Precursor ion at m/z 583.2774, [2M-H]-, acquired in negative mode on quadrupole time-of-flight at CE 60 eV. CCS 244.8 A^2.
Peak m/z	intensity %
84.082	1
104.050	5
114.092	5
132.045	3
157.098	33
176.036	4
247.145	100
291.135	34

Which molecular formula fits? C15H20N2O4. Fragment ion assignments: 291.135 C15H19N2O4-, 247.145 C14H19N2O2-, 157.098 C7H13N2O2-, 114.092 C6H12NO-, 104.050 C7H6N-. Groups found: carboxylic acid, urea, benzene ring, morpholine. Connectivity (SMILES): CC1OCCN(C(=O)NCc2ccc(C(=O)O)cc2)C1C. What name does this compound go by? 4-{[(2,3-dimethylmorpholine-4-carbonyl)amino]methyl}benzoic acid.
